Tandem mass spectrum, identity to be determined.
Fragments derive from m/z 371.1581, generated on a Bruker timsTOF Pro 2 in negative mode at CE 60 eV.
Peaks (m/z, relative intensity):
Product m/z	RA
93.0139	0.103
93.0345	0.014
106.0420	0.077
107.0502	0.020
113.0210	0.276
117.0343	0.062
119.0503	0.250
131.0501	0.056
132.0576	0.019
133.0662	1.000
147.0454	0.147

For [M-H]- the neutral molecule weighs 371.1581 + 1.0073 = 372.1654.
Elemental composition C21H22F2N2O2 (+1.2 ppm, RDBE 11), picked from 81 formulas within 10 ppm.
Assigned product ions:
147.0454 C9H7O2-, loss of C12H14F2N2
133.0662 C9H9O-, loss of C12H12F2N2O
119.0503 C8H7O-, loss of C13H14F2N2O
113.0210 C6H3F2-, loss of C15H18N2O2
93.0139 C6H2F-, loss of C15H19FN2O2
Which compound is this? N-[2-(3,4-difluorophenyl)-1-methylpyrrolidin-3-yl]-3,4-dihydro-2H-1-benzopyran-3-carboxamide, C21H22F2N2O2, SMILES CN1CCC(NC(=O)C2COc3ccccc3C2)C1c1ccc(F)c(F)c1.
